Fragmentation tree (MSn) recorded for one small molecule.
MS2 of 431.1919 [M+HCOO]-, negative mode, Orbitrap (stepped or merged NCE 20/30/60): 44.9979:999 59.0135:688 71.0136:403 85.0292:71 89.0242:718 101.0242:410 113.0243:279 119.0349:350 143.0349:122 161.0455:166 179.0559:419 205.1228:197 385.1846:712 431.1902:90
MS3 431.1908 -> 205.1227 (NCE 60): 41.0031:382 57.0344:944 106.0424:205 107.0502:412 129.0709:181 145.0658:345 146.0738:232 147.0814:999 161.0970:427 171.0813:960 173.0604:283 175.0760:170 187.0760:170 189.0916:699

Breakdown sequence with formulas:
C20H31O10- -(C7H14O8)-> C13H17O2-
formula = C19H30O8
class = Fatty Acyls / Fatty acyl glycosides
smiles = CC1=CC(=O)CC(C)(C)C1C=CC(CO)OC1OC(CO)C(O)C(O)C1O
reported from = Opuntia ficus-indica
